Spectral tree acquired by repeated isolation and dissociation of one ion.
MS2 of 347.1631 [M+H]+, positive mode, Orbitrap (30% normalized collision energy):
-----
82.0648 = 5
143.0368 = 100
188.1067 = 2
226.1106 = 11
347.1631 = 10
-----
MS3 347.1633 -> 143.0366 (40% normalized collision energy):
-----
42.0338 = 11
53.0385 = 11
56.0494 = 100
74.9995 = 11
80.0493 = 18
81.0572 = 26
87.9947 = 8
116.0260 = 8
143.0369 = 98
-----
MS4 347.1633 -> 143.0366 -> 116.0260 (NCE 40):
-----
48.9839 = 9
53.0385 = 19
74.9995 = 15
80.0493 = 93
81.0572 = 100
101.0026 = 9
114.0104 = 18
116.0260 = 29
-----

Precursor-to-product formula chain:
C18H24ClN4O+ -(C12H16N2O)-> C6H8ClN2+ -(CHN)-> C5H7ClN+
formula	C18H23ClN4O
smiles	Cn1nc(CN2CCC(NC(=O)c3ccccc3)CC2)c(Cl)c1C
